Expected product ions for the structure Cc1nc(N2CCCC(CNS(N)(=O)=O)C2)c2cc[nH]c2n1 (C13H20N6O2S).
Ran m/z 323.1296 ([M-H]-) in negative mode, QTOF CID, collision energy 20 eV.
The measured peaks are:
{77.965, 21}; {167.052, 5}; {213.118, 9}; {242.141, 100}; {244.156, 98}; {306.099, 4}; {323.124, 5}
CCS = 200.5
